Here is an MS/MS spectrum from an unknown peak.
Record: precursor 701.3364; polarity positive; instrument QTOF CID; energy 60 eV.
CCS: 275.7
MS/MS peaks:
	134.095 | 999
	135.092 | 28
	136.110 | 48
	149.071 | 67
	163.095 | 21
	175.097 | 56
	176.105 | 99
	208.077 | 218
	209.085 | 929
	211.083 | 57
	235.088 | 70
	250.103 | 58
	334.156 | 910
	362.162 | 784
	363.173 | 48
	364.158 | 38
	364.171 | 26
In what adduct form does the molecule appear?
[2M+Na]+
Exact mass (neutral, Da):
339.1729
PRECURSOR_FORMULA:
C30H50N10NaO4S2+
Fragmentation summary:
362.162 C15H25N5NaO2S+, 208.077 C9H15NNaOS+, 176.105 C9H15NNaO+, 136.110 C7H15NNa+, 134.095 C7H13NNa+
Assign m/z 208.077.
C9H15NNaOS+
Assigned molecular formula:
C15H25N5O2S
What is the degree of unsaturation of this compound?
6
Substructure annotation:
amide; thioether
Translate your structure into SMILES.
CC1CCC(NC(=O)CSc2nnnn2C2CCOCC2)CC1
